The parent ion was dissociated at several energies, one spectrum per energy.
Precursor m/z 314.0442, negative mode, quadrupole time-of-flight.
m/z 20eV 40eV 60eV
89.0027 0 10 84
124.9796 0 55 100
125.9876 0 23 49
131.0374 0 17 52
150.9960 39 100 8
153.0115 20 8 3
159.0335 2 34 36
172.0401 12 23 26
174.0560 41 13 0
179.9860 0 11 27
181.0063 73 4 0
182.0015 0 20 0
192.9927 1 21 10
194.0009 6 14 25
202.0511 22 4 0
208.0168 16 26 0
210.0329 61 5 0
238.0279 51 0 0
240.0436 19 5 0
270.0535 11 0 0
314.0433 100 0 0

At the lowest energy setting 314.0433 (C13H13ClNO6-) is the base peak; at the highest, 124.9796 (C6H2ClO-) is.
1. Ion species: [M-H]-
2. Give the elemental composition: C13H14ClNO6
3. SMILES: COCCN(CC(=O)O)C(=O)c1cc(Cl)c2c(c1)OCO2
